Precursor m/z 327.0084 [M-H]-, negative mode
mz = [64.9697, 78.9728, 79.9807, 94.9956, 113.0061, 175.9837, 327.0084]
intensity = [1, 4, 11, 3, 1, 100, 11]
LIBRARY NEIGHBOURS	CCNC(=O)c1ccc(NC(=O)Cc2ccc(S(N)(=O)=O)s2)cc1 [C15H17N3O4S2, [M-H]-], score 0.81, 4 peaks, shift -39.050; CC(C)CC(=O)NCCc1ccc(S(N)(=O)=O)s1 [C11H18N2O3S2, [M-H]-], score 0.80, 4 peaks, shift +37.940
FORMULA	C10H11F3N2O3S2
SMILES	NS(=O)(=O)c1ccc(CC(=O)NC2(C(F)(F)F)CC2)s1
INSTRUMENT	Orbitrap ID-X
COLLISION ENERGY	20% (normalized)
